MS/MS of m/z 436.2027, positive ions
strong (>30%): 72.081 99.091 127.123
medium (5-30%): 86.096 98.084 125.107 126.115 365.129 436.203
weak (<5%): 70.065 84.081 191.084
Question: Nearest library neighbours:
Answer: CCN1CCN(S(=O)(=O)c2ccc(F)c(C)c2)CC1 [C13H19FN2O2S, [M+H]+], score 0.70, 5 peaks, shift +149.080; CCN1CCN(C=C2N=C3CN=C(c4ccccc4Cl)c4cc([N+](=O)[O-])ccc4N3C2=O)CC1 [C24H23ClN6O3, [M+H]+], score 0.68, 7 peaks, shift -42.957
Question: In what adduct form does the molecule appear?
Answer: [M+H]+
Question: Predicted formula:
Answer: C20H29N5O4S
Question: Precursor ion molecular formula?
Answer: C20H30N5O4S+
Question: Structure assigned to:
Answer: 1-({2-METHYL-5-[4-(PYRROLIDINE-1-CARBONYL)-1H-PYRAZOL-5-YL]FURAN-3-YL}SULFONYL)-4-PROPYLPIPERAZINE
Question: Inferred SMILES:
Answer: CCCN1CCN(S(=O)(=O)c2cc(-c3[nH]ncc3C(=O)N3CCCC3)oc2C)CC1
Question: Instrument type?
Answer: Orbitrap ID-X
Question: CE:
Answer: NCE 45
